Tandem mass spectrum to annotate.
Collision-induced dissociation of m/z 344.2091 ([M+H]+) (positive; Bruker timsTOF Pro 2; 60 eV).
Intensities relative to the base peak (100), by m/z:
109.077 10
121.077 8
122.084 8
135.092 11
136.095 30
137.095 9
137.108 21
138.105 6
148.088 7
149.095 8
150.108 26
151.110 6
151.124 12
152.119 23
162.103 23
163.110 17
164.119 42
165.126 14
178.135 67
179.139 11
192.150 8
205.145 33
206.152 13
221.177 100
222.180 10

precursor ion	C18H26N5O2+
fragments	221.177 C12H21N4+; 178.135 C10H16N3+; 164.119 C9H14N3+
formula	C18H25N5O2
groups	aniline nitrogen, urea, piperazine, furan, pyrimidine
smiles	Cc1cc(N2CCN(C(=O)NCc3ccoc3)CC2)nc(C(C)C)n1
name	N-[(furan-3-yl)methyl]-4-[6-methyl-2-(propan-2-yl)pyrimidin-4-yl]piperazine-1-carboxamide
